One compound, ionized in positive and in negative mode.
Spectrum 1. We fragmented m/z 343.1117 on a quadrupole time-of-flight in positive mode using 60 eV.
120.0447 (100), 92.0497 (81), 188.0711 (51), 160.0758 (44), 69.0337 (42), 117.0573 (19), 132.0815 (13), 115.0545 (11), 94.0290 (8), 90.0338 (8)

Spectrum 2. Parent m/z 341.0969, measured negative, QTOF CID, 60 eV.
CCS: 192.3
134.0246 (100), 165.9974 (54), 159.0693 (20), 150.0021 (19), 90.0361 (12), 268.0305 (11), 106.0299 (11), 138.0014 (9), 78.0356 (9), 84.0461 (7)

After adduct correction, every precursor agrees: 342.1044 from 343.1117 as [M+H]+; 342.1042 from 341.0969 as [M-H]-.
1. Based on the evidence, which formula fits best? C18H18N2O3S
2. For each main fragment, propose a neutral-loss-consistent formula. from the [M-H]- precursor, 268.0305 C14H8N2O2S-; 165.9974 C7H4NO2S-; 159.0693 C10H9NO-; 150.0021 C7H4NOS-; 90.0361 C6H4N-
3. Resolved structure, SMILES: CS(=O)c1ccc(NC(=O)c2cccc(NC(=O)C3CC3)c2)cc1
